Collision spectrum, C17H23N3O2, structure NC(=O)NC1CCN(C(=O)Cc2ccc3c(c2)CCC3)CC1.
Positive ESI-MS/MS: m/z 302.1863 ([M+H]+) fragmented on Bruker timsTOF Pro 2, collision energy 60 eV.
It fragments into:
84.0816 22 C5H10N+
91.0549 72 C7H7+
103.0549 4 C8H7+
115.0547 25 C9H7+
116.0625 43 C9H8+
128.0627 5 C10H8+
129.0704 21 C10H9+
131.0859 100 C10H11+
